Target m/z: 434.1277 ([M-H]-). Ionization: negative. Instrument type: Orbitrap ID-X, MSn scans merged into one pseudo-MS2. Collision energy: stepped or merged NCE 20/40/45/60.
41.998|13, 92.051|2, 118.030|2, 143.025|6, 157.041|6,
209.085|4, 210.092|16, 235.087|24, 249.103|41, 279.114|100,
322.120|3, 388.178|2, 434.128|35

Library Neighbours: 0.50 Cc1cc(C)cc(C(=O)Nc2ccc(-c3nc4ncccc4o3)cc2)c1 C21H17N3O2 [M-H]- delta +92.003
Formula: C24H22ClN3O3
Groups: amide; benzene ring; aryl chloride
Smiles: Cc1ccc(C(=O)Nc2ccc(C(=O)NCCNC(=O)c3ccccc3Cl)cc2)cc1
